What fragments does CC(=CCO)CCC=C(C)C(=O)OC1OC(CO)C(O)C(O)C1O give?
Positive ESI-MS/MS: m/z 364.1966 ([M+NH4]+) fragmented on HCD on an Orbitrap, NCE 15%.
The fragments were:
(75.0438) 5, (93.0697) 8, (121.1011) 56, (123.1167) 2, (139.1118) 28, (145.0496) 3, (149.0962) 11, (167.1068) 100, (180.0870) 2, (311.1503) 4
(329.1608) 3
